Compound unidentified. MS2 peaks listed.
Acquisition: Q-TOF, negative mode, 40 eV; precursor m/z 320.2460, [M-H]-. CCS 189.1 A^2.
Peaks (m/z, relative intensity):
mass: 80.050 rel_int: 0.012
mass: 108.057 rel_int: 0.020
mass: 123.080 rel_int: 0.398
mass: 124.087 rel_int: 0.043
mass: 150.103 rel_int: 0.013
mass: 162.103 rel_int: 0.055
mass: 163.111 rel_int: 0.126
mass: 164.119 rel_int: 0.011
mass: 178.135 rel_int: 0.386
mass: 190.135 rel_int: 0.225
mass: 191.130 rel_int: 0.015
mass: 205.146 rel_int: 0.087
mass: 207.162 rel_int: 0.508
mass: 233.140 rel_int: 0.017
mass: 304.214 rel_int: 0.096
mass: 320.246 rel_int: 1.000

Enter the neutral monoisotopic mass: 321.2529
Loss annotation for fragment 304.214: CH4
Based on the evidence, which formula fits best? C17H31N5O
How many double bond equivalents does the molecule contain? 5
Which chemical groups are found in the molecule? urea, piperidine
Translate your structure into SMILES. C1CC(Cc2n[nH]c(C(C)C)n2)CCN1C(=O)N(CC)C(C)C
Assigned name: N-ethyl-N-(propan-2-yl)-4-{[5-(propan-2-yl)-1H-1,2,4-triazol-3-yl]methyl}piperidine-1-carboxamide
